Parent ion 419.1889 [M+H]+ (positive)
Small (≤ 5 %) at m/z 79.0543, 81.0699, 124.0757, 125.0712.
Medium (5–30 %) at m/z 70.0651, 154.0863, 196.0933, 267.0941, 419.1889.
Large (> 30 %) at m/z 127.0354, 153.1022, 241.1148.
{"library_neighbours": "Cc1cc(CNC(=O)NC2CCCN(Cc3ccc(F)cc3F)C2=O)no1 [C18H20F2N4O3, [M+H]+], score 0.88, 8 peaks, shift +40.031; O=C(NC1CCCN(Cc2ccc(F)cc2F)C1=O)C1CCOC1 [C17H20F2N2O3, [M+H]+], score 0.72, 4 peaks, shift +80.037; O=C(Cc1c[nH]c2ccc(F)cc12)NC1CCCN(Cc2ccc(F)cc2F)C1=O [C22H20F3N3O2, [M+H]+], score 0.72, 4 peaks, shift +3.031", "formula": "C21H24F2N4O3", "smiles": "O=C(NCc1noc2c1CCCC2)NC1CCCN(Cc2ccc(F)cc2F)C1=O", "instrument": "Orbitrap ID-X", "collision_energy": "stepped or merged NCE 15/20/30/60"}
